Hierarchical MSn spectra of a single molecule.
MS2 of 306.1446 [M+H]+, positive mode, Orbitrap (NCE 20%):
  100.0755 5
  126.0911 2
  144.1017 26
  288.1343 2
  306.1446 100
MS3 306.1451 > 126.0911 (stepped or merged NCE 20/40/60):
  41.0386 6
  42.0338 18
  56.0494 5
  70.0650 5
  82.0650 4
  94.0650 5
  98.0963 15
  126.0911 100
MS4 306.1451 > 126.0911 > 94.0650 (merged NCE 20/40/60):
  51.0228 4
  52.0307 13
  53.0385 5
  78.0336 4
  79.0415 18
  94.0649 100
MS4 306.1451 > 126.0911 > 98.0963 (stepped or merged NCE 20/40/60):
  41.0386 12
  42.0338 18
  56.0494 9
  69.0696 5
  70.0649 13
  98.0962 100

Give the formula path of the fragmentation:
C15H20N3O4+ -(C8H8N2O3)-> C7H12NO+ -(CH4O)-> C6H8N+
C15H20N3O4+ -(C8H8N2O3)-> C7H12NO+ -(CO)-> C6H12N+
Question: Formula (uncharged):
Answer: C15H19N3O4
Question: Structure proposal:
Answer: OC(COc1ccc(-c2nnco2)cc1)CN1CCOCC1
